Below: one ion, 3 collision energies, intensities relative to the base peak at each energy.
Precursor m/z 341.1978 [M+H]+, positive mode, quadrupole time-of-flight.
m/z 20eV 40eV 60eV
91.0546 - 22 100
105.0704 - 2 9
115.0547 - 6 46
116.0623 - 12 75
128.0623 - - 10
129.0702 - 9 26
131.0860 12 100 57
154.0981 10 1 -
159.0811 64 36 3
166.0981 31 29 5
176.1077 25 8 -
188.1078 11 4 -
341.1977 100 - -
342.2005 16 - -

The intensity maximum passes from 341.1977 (C19H25N4O2+) at low energy to 91.0546 (C7H7+) at high energy.
List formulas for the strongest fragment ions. 188.1078 C12H14NO+, 176.1077 C11H14NO+, 166.0981 C8H12N3O+, 159.0811 C11H11O+, 154.0981 C7H12N3O+, 131.0860 C10H11+, 129.0702 C10H9+, 116.0623 C9H8+. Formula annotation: C19H24N4O2. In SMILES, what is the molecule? Cc1ccc(C2CC2)c(C(=O)NCC2CCOC2c2nnc(C)[nH]2)c1.
